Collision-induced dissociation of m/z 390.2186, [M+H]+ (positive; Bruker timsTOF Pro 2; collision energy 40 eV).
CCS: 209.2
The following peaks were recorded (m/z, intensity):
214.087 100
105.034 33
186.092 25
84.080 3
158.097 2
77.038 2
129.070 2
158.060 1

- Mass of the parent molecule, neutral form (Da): 389.2103
- Predicted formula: C24H27N3O2
- Inferred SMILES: O=C(CCCc1ncc(-c2ccccc2)o1)N1CCC(Nc2ccccc2)CC1
